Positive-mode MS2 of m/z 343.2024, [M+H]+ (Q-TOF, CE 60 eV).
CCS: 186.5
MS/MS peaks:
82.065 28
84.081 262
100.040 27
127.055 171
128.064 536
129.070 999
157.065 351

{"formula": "C20H26N2O3", "name": "3-hydroxy-3-methyl-N-{[2-(propan-2-yloxy)naphthalen-1-yl]methyl}pyrrolidine-1-carboxamide", "smiles": "CC(C)Oc1ccc2ccccc2c1CNC(=O)N1CCC(C)(O)C1"}
